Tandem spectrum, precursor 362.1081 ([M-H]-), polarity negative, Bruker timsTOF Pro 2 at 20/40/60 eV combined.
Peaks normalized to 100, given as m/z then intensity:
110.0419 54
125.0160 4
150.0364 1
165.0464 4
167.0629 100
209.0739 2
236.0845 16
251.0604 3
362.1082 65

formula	C18H19ClFN3O2
smiles	CN(CC(=O)NCC(=O)Nc1ccc(F)cc1)Cc1ccccc1Cl
name	2-{[(2-chlorophenyl)methyl](methyl)amino}-N-{[(4-fluorophenyl)carbamoyl]methyl}acetamide
